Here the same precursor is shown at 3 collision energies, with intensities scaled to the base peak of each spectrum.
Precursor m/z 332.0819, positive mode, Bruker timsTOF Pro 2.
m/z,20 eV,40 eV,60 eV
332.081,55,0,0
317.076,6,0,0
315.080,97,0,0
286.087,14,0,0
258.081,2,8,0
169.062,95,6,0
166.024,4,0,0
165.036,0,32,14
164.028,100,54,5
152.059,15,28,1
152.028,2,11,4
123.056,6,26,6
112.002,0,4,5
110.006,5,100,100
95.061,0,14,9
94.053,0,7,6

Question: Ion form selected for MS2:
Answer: [M+H]+
Question: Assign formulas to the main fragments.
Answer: 315.080 C14H13N5O2S+; 286.087 C14H14N4OS+; 169.062 C7H9N2O3+; 164.028 C7H6N3S+; 152.028 C6H6N3S+; 123.056 C6H7N2O+; 95.061 C5H7N2+
Question: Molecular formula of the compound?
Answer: C14H13N5O3S
Question: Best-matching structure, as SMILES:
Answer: COc1cc(NCc2nc(-c3cccs3)n[nH]2)ccc1[N+](=O)[O-]
